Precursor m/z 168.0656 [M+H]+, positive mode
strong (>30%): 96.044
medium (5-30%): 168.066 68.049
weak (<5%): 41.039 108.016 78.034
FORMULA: C8H9NO3
PRECURSOR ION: C8H10NO3+
FRAGMENTS: 96.044 C5H6NO+, 68.049 C4H6N+, 41.039 C3H5+
SMILES: CC(Oc1cccnc1)C(=O)O
INSTRUMENT: Orbitrap ID-X, MSn scans merged into one pseudo-MS2
COLLISION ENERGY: stepped or merged NCE 20/30/40/60
